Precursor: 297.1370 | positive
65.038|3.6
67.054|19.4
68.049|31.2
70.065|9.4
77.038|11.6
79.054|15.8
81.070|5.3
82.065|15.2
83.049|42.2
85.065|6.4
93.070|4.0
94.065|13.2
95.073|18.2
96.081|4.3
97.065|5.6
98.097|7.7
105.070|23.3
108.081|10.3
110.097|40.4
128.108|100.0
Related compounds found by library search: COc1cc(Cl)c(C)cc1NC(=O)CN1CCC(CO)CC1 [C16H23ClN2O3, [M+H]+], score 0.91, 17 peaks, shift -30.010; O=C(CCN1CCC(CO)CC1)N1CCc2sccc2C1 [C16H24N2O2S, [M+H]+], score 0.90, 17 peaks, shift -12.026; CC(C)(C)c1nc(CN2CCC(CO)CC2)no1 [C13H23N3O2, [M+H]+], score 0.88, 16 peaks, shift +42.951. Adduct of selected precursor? [M+H]+. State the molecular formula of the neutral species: C15H21ClN2O2. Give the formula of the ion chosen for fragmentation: C15H22ClN2O2+. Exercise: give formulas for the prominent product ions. 128.108 C7H14NO+; 110.097 C7H12N+; 105.070 C8H9+; 83.049 C5H7O+; 68.049 C4H6N+. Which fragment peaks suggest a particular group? 77.038 = phenyl. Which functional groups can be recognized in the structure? amide; alcohol; tertiary amine; benzene ring; piperidine; aryl chloride. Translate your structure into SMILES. O=C(CCN1CCC(CO)CC1)Nc1ccc(Cl)cc1. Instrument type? Bruker timsTOF Pro 2. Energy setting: 60 eV. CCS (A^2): 175.5.
